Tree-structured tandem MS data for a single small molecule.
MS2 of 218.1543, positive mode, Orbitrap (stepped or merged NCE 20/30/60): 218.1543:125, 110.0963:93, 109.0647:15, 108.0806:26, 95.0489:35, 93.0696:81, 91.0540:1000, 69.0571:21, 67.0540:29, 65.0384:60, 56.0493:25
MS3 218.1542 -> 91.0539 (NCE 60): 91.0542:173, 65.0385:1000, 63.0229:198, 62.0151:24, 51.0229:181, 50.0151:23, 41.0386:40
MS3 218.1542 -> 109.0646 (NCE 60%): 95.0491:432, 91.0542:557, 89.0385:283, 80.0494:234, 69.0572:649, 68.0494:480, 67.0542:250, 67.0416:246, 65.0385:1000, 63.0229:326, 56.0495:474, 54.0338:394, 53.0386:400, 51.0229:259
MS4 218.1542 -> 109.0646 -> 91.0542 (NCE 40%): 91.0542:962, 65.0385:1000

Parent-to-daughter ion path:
C14H20NO+ -(C7H13NO)-> C7H7+
C14H20NO+ -(C7H11N)-> C7H9O+ -(H2O)-> C7H7+
Determine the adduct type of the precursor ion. [M+H]+
Which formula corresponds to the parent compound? C14H19NO
Suggested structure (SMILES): NC1C2CCCC2C1OCc1ccccc1
